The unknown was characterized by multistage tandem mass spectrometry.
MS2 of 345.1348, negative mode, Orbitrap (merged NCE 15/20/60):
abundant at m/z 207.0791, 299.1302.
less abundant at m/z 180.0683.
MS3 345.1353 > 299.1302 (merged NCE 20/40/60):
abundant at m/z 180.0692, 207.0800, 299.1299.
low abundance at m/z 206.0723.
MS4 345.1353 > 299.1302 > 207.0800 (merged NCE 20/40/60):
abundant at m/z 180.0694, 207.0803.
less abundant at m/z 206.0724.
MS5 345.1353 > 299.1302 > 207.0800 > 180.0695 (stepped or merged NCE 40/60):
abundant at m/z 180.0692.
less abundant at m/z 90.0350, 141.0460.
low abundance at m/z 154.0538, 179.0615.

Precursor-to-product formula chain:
C20H17N4O2- -(CH2O2)-> C19H15N4- -(C6H6N)-> C13H9N3- -(CHN)-> C12H8N2-
{"adduct": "[M+HCOO]-", "formula": "C19H16N4", "smiles": "c1cncc(CNc2cccc(-c3nc4ccccc4[nH]3)c2)c1"}
